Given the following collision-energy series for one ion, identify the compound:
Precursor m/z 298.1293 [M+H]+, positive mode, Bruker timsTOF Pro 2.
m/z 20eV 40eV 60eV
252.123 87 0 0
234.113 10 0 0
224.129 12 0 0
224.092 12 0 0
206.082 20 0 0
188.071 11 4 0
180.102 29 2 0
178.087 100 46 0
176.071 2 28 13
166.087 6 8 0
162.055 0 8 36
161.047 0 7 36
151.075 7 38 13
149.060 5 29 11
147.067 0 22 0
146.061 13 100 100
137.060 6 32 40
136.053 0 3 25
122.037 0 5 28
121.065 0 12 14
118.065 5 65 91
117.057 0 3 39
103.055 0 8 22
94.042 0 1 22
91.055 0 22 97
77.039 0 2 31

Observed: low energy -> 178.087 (C10H12NO2+) base peak; high energy -> 146.061 (C9H8NO+) base peak.
1. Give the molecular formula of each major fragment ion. 252.123 C13H18NO4+, 234.113 C13H16NO3+, 224.129 C12H18NO3+, 224.092 C11H14NO4+, 206.082 C11H12NO3+, 188.071 C11H10NO2+, 180.102 C10H14NO2+, 178.087 C10H12NO2+
2. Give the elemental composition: C14H19NO6
3. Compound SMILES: CCOCC(=O)NC(Cc1ccc(O)c(OC)c1)C(=O)O
